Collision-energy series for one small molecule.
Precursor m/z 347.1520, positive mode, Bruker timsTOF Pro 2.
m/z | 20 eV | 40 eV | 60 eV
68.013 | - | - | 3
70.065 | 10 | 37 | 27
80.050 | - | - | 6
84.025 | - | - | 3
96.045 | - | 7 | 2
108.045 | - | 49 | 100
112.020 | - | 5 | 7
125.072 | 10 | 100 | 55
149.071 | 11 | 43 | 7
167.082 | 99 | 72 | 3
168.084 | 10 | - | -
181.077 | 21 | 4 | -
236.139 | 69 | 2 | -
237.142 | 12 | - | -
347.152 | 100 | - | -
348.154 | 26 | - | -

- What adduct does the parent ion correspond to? [M+H]+
- What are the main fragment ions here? 236.139 C12H18N3O2+; 181.077 C9H10FN2O+; 167.082 C8H11N2O2+; 149.071 C8H9N2O+; 70.065 C4H8N+
- From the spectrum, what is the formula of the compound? C17H19FN4O3
- Suggested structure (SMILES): CC(=O)NCc1cc(OC2CCN(C(=O)c3cc(F)c[nH]3)C2)ccn1
